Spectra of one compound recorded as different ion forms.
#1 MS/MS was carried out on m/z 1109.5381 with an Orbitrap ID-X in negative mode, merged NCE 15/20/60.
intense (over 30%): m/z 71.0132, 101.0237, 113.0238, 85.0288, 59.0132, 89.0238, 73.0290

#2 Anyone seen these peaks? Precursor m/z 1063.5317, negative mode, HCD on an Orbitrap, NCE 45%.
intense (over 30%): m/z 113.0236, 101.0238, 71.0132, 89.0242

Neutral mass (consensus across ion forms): 1064.5399 from 1109.5381 as [M+HCOO]-, 1064.5390 from 1063.5317 as [M-H]-
Elemental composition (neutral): C51H84O23. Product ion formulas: from the [M+HCOO]- precursor, 113.0238 C5H5O3-, 101.0237 C4H5O3-, 89.0238 C3H5O3-, 71.0132 C3H3O2-, 59.0132 C2H3O2-. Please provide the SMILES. CC(CCC1(O)OC2CC3C4CC=C5CC(OC6OC(CO)C(O)C(OC7OC(CO)C(O)C(O)C7O)C6OC6OC(C)C(O)C(O)C6O)CCC5(C)C4CCC3(C)C2C1C)COC1OC(CO)C(O)C(O)C1O. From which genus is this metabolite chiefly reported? Dioscorea.
